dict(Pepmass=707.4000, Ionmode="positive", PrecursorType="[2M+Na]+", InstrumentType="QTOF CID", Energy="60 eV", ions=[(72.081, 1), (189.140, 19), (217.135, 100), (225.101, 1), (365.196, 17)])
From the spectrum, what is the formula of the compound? C19H26N4O2. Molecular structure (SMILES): CN(Cc1noc(C(C)(C)C)n1)C1CCN(Cc2ccccc2)C1=O. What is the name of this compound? 1-benzyl-3-{[(5-tert-butyl-1,2,4-oxadiazol-3-yl)methyl](methyl)amino}pyrrolidin-2-one.
